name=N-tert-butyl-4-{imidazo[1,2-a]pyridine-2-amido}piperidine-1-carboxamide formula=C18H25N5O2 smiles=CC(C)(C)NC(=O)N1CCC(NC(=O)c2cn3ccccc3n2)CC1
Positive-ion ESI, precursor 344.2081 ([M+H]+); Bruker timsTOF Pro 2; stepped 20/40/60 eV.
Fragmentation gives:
```
- 84.0811 (14)
- 90.0342 (4)
- 117.0452 (12)
- 144.0561 (31)
- 145.0402 (100)
- 162.0668 (23)
- 227.1299 (6)
- 228.1136 (8)
- 231.0748 (4)
- 245.1405 (45)
- 271.1196 (45)
- 288.1467 (34)
- 344.2089 (30)
```
Ion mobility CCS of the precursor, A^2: 181.1
